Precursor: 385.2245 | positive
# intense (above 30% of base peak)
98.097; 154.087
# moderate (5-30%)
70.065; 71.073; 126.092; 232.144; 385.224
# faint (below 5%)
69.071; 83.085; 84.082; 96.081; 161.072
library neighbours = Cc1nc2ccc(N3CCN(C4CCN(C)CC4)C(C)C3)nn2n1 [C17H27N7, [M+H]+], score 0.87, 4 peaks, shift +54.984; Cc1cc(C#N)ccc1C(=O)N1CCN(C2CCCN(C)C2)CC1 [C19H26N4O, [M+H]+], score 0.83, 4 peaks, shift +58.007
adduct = [M+H]+
formula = C21H28N4O3
fragments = 126.092 C7H12NO+, 98.097 C6H12N+, 70.065 C4H8N+
smiles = O=C1NCCCCC1Cc1nc(-c2ccc(OCCN3CCCC3)cc2)no1
name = 3-[(3-{4-[2-(pyrrolidin-1-yl)ethoxy]phenyl}-1,2,4-oxadiazol-5-yl)methyl]azepan-2-one
instrument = Bruker timsTOF Pro 2
collision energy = 40 eV
ccs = 206.1
